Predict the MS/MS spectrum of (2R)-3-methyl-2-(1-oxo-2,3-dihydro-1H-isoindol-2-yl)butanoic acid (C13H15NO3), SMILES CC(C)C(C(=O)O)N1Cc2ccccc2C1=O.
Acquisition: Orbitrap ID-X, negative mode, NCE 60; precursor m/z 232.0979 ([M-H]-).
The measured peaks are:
intense (30-100%): 41.9981
moderate (5-30%): 144.0449 / 91.0550 / 44.9978
faint (0-5%): 111.0245
